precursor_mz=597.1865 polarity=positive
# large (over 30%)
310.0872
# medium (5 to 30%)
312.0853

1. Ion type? [2M+Na]+
2. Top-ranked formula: C16H17NO2S
3. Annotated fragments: 310.0872 C16H17NNaO2S+
4. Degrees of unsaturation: 9
5. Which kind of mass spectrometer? Bruker timsTOF Pro 2
6. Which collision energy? 20 eV
7. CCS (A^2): 253.2
